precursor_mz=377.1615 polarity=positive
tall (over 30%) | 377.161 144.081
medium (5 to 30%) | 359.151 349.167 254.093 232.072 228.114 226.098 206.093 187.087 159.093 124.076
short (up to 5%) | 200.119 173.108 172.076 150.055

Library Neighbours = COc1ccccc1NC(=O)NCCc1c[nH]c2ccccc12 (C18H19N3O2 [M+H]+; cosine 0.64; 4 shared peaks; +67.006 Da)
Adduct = [M+H]+
Neutral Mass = 376.1535
Candidate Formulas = C21H20N4O3 (+1.8 ppm), C14H30Cl2N2O5 (+2.8 ppm), C13H24N6O5S (+3.5 ppm), C13H25ClN8OS (-4.9 ppm), C18H21F5N2O (-8.5 ppm); 103 CHNOPSFCl formulas within 10 ppm
Formula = C21H20N4O3
Groups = amide, methoxy, benzene ring, indole
Smiles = COc1ccccc1NC(=O)Cc1noc(Cc2cn(C)c3ccccc23)n1
Instrument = Bruker timsTOF Pro 2
Collision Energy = 20 eV
Ccs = 187.8
